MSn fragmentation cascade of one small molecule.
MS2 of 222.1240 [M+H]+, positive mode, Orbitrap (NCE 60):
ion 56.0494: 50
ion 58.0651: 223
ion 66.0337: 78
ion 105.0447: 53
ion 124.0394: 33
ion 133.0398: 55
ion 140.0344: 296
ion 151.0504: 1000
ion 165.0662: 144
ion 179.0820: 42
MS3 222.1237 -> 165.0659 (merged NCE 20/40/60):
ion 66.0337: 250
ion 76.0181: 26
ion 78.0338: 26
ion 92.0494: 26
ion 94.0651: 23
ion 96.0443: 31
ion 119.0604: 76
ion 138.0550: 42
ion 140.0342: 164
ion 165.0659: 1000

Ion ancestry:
C11H16N3O2+ -(C3H7N)-> C8H9N2O2+
1. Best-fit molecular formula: C11H15N3O2
2. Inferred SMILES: O=C(O)c1ccnc(N2CCCNCC2)c1
